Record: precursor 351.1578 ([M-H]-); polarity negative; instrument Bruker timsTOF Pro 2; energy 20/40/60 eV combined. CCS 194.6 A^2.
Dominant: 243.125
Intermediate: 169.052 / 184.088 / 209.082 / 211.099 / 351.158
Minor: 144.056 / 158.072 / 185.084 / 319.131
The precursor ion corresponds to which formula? C18H19N6O2-. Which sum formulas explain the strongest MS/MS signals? 243.125 C13H15N4O-, 211.099 C12H11N4-, 184.088 C11H10N3-. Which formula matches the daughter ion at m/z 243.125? C13H15N4O-. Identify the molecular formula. C18H20N6O2. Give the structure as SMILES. COC1CC(c2nc(-c3cccnc3)c[nH]2)N(C(=O)Cc2ccn[nH]2)C1. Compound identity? 1-[(2S,4R)-4-methoxy-2-[4-(pyridin-3-yl)-1H-imidazol-2-yl]pyrrolidin-1-yl]-2-(1H-pyrazol-5-yl)ethan-1-one.
